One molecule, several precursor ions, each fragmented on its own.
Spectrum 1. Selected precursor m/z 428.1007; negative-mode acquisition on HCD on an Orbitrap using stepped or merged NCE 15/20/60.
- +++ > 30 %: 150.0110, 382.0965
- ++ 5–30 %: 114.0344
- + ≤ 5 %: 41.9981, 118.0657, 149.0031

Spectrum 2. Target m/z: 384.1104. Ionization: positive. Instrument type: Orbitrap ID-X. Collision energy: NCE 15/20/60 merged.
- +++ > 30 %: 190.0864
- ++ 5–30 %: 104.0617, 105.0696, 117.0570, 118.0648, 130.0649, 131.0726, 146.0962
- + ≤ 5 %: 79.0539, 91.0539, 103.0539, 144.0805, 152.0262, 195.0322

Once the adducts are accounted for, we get 383.1025 from 428.1007 as [M+HCOO]-, 383.1031 from 384.1104 as [M+H]+.
1. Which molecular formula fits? C20H18ClN3O3
2. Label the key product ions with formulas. from the [M+H]+ precursor, 190.0864 C11H12NO2+; 146.0962 C10H12N+; 131.0726 C9H9N+; 118.0648 C8H8N+; 117.0570 C8H7N+
3. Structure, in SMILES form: CC(NC(=O)c1cc2cc(Cl)ccc2[nH]1)c1cccc(N2CCOC2=O)c1
4. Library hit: 5-chloro-N-{1-[3-(2-oxo-1,3-oxazolidin-3-yl)phenyl]ethyl}-1H-indole-2-carboxamide
